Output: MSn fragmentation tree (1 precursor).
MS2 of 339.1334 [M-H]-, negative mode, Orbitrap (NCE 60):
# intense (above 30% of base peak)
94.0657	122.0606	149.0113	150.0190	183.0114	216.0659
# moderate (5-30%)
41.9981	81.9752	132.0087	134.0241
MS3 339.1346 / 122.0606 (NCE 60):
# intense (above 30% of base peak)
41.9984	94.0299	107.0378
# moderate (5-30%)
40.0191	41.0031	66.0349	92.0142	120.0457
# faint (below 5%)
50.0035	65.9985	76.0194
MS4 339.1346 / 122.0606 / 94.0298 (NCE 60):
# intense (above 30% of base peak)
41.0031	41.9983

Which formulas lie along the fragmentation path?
C19H19N2O4-, minus C12H11NO3 gives C7H8NO-, minus C2H4 gives C5H4NO-
FORMULA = C19H20N2O4
SMILES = CCc1cc(C(=O)Nc2ccc3c(c2)OC2(CCCC2)O3)cc(=O)[nH]1
